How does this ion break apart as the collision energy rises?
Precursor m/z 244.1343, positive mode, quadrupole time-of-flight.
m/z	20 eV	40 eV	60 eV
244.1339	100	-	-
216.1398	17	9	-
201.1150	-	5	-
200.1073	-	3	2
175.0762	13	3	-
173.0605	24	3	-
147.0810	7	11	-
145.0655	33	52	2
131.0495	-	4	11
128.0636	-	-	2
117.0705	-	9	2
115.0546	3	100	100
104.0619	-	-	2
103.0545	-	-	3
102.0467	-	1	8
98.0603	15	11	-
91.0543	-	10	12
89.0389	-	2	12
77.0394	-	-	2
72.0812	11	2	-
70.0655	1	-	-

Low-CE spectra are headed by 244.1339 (C15H18NO2+); high-CE spectra are headed by 115.0546 (C9H7+).
adduct	[M+H-NH3]+
fragments	216.1398 C14H18NO+; 175.0762 C11H11O2+; 173.0605 C11H9O2+; 147.0810 C10H11O+; 145.0655 C10H9O+; 131.0495 C9H7O+; 115.0546 C9H7+; 98.0603 C5H8NO+
formula	C15H20N2O2
name	4-methoxy-1-(pyrrolidine-1-carbonyl)-2,3-dihydro-1H-inden-1-amine
smiles	COc1cccc2c1CCC2(N)C(=O)N1CCCC1
